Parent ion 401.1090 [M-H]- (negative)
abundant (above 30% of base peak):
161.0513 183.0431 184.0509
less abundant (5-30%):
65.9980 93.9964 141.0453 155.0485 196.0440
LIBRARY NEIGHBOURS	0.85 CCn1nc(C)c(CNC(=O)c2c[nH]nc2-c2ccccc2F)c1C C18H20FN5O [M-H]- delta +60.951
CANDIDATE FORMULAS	C19H19FN4O3S (+0.2 ppm), C11H23F4N2O7P (-4.0 ppm), C20H20FN2O4P (+4.5 ppm); 90 CHNOPSFCl formulas within 5 ppm
FORMULA	C19H19FN4O3S
PRECURSOR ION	C19H18FN4O3S-
FRAGMENTS	184.0509 C10H6N3O-; 183.0431 C10H5N3O-; 93.9964 CH4NO2S-
GROUPS	amide; sulfonamide; benzene ring; pyrazole; aryl fluoride
SMILES	c1(-c2ccccc2F)[nH]ncc1C(=O)NC(C)c1cccc(S(=O)(=O)NC)c1
INSTRUMENT	Orbitrap ID-X
COLLISION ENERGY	NCE 60
